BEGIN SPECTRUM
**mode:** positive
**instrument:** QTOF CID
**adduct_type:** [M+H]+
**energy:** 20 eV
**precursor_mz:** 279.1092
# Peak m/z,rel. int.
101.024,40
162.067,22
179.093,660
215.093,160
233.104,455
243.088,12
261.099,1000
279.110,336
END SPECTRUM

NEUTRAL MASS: 278.1015
PRECURSOR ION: C12H15N4O4+
FORMULA: C12H14N4O4
GROUPS: carboxylic acid, amide, pyridine, imidazole
NAME: 3-({1,3-dimethyl-2-oxo-1H,2H,3H-imidazo[4,5-b]pyridin-5-yl}carbamoyl)propanoic acid
SMILES: Cn1c(=O)n(C)c2nc(NC(=O)CCC(=O)O)ccc21
